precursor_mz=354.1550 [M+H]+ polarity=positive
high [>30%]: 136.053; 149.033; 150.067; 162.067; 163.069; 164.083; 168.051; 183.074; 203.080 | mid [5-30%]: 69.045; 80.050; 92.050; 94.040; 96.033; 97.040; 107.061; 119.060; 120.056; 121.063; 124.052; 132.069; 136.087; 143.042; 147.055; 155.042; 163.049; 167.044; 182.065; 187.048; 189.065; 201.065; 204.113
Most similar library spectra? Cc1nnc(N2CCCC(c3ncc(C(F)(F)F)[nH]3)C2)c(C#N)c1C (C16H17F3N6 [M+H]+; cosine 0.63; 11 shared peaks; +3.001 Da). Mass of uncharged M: 353.1463. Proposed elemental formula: C16H18F3N5O. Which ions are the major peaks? 203.080 C9H10F3N2+; 164.083 C8H10N3O+; 162.067 C8H8N3O+; 150.067 C7H8N3O+; 149.033 C5H4F3N2+. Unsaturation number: 9. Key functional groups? imidazole; trifluoromethyl. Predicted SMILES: O=c1c(NCC2CCc3nc(C(F)(F)F)cn3C2)nccn1C1CC1. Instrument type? Bruker timsTOF Pro 2. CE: 60 eV. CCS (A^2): 172.7.
